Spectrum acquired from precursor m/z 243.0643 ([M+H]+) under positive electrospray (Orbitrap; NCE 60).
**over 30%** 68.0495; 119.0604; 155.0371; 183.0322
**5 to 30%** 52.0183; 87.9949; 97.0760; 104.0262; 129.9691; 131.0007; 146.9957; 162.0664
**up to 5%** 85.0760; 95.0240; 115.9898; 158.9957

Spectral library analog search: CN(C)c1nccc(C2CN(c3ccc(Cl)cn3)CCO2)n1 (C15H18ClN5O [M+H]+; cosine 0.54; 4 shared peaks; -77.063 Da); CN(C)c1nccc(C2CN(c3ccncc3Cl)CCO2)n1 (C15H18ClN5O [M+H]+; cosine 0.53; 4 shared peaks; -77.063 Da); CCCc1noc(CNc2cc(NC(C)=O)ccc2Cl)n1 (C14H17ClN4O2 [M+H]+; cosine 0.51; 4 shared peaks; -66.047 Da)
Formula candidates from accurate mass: C9H11ClN4O2 (-0.1 ppm), C9H19ClOS2 (+1.8 ppm), C15H11FS (+2.0 ppm), C14H10O4 (-3.7 ppm), C6H12ClFN4O3 (-4.8 ppm); 13 CHNOPSFCl formulas within 5 ppm
Proposed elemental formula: C9H11ClN4O2
Give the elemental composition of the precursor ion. C9H12ClN4O2+
Double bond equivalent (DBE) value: 6
Likely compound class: Diazines / Pyrimidines and pyrimidine derivatives
In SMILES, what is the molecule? N=C1CCCN1Cc1nc(O)nc(O)c1Cl
Q: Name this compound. Tipiracil
